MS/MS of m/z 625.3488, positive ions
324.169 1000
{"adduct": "[2M+Na]+", "formula": "C17H23N3O2", "rdbe": "8", "instrument": "Bruker timsTOF Pro 2", "collision_energy": "20 eV", "ccs": "255.1"}
